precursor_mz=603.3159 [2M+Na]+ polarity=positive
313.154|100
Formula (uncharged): C16H22N2O3
IHD? 7
Instrument: Bruker timsTOF Pro 2
Which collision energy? stepped 20/40/60 eV
Collision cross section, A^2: 242.1
